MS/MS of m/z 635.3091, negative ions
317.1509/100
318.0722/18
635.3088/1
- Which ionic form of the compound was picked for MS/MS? [2M-H]-
- Uncharged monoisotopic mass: 318.1580
- Elemental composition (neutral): C17H22N2O4
- Calc. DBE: 8
- MS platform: Bruker timsTOF Pro 2
- Which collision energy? 20 eV
- CCS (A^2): 252.7
